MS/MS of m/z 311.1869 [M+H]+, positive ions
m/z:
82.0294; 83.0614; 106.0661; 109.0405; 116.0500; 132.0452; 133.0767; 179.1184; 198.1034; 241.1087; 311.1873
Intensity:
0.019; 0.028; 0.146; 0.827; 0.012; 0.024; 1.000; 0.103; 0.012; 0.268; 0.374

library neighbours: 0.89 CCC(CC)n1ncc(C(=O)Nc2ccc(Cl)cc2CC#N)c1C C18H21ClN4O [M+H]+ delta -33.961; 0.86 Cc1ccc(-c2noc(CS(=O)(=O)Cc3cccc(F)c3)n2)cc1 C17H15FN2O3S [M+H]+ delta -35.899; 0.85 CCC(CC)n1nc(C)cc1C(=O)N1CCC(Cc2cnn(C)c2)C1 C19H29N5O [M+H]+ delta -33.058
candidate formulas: C18H22N4O (+0.8 ppm), C10H26N6O3S (+2.9 ppm), C8H23FN10S (-5.1 ppm); 22 CHNOPSFCl formulas within 10 ppm
formula: C18H22N4O
smiles: CCC(CC)n1ncc(C(=O)Nc2ccccc2CC#N)c1C
instrument: Bruker timsTOF Pro 2
collision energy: stepped 20/40/60 eV
ccs: 176.7
